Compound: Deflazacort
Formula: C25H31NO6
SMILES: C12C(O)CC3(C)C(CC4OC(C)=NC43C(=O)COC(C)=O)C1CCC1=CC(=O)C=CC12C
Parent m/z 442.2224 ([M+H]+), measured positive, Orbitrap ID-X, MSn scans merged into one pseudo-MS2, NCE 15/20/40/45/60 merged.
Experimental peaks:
**S (> 30 %)** 68.0493	121.0645	124.0390	142.0494	147.0802	442.2221
**M (5–30 %)** 43.0177	91.0541	95.0490	96.0441	119.0853	128.0619	135.0800	152.0618	225.1269	312.1955
